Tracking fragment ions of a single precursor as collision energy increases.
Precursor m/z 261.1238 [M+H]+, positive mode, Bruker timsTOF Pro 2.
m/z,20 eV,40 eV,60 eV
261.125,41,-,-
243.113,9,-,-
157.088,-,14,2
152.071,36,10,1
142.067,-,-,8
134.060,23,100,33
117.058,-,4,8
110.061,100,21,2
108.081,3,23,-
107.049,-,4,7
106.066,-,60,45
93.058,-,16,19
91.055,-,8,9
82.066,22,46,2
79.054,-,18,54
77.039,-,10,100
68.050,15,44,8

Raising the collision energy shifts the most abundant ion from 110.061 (C6H8NO+) to 77.039 (C6H5+).
{"formula": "C14H16N2O3", "name": "4-{[(3,5-dimethyl-1,2-oxazol-4-yl)methyl]amino}-3-methylbenzoic acid", "smiles": "OC(=O)c1ccc(NCc2c(C)noc2C)c(C)c1"}
